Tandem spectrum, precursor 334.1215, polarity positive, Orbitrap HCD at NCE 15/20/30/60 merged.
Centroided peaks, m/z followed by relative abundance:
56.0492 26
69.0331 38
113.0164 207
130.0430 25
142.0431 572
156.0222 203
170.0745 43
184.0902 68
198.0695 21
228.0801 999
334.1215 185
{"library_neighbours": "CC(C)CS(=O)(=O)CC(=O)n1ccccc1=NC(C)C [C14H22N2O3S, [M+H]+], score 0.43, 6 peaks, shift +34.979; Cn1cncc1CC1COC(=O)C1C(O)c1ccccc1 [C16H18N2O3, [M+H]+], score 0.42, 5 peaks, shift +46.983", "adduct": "[M+H]+", "neutral_mass": "333.1147", "candidate_formulas": "C16H19N3O3S (-1.5 ppm), C14H13F2N7O (-2.2 ppm), C11H19F4N3O2S (+2.4 ppm), C11H22F2NO6P (-3.2 ppm), C16H22ClF2NS (+3.8 ppm); 34 CHNOPSFCl formulas within 5 ppm", "formula": "C16H19N3O3S", "smiles": "CCc1nnc(NC(=O)C2(C)COC(c3ccccc3)OC2)s1"}
